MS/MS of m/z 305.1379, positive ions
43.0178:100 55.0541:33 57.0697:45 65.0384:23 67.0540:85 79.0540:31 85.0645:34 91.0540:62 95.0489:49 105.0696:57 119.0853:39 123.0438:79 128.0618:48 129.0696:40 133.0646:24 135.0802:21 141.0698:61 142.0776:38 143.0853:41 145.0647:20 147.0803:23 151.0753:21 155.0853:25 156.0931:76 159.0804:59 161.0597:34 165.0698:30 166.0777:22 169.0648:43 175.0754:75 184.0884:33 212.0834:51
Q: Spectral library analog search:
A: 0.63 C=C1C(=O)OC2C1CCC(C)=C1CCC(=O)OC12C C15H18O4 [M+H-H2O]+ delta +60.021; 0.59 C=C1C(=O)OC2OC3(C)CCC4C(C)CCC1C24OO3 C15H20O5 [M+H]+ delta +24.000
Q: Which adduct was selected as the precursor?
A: [M+H]+
Q: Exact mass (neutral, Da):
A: 304.1311
Q: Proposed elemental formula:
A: C17H20O5
Q: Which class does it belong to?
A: Naphthofurans
Q: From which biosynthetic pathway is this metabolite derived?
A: Terpenoids / Sesquiterpenoids
Q: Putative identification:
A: 1,10-Epoxydecompositin
Q: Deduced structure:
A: CC(=O)OC1c2c(C)coc2C(=O)C23OC2CCC(C)C13C
Q: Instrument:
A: Orbitrap ID-X
Q: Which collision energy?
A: NCE 60%
